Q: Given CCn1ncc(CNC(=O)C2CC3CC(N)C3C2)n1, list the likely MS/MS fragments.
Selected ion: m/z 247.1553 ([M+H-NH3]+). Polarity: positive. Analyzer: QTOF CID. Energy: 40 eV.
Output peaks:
dominant (above 30% of base peak) at m/z 77.0392; 82.0402; 91.0546; 93.0701; 110.0719.
minor (below 5%) at m/z 125.0822.
